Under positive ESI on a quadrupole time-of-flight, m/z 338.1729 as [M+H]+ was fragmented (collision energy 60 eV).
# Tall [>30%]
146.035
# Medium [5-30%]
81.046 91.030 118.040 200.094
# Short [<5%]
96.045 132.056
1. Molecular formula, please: C17H19N7O
2. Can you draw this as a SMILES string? C1C(N(C)Cc2ncccn2)CCN1C(=O)c1cc2ncccn2n1
